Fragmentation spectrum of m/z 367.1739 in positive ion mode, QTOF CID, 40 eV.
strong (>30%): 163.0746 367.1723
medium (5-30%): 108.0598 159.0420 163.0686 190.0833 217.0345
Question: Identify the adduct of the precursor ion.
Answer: [M+Na]+
Question: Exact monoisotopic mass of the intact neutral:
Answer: 344.1848
Question: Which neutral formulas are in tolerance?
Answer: C16H26F2N4S (+0.2 ppm), C18H24N4O3 (-0.5 ppm), C13H24F4N4O2 (+3.3 ppm), C17H29ClN2O3 (-5.8 ppm); 44 CHNOPSFCl formulas within 10 ppm
Question: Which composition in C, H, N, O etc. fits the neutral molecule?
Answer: C18H24N4O3
Question: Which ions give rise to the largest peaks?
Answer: 163.0746 C10H11O2+
Question: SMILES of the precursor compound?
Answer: c1(C)cc(C)cc(OCCC(=O)Nc2cnn(CC(=O)N(C)C)c2)c1
Question: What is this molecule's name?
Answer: N-{1-[(dimethylcarbamoyl)methyl]-1H-pyrazol-4-yl}-3-(3,5-dimethylphenoxy)propanamide
